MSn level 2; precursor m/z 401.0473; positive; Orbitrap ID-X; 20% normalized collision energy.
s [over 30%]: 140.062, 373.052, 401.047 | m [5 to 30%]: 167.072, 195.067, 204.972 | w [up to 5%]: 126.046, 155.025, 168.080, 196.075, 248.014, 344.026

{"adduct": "[M+H]+", "formula": "C15H14ClFN4O4S", "smiles": "c1c(S(=O)(=O)N2CCN(c3ncc(F)cn3)C(=O)C2)ccc(OC)c1Cl"}
